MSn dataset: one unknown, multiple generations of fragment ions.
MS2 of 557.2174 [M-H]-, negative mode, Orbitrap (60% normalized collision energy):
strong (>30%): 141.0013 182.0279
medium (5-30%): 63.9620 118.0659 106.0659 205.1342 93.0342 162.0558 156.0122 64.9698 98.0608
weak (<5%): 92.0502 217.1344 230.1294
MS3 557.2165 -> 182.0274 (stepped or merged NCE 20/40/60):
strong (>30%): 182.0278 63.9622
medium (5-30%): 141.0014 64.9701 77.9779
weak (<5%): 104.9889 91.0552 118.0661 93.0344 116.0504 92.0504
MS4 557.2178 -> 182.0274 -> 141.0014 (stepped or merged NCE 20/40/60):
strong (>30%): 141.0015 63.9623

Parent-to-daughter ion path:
C26H33N6O6S- -(C18H25N5O4)-> C8H8NO2S- -(C2H3N)-> C6H5O2S-
{"formula": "C26H34N6O6S", "smiles": "NC(N)=NCCCCC(=O)Nc1ccc(CC(NC(=O)C2CCCN2S(=O)(=O)c2ccccc2)C(=O)O)cc1"}
